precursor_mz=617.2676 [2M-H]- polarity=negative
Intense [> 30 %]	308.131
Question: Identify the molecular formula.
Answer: C16H20FNO4
Question: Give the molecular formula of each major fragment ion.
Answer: 308.131 C16H19FNO4-
Question: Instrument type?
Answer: Bruker timsTOF Pro 2
Question: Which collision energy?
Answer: 20 eV
Question: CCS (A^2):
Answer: 240.6
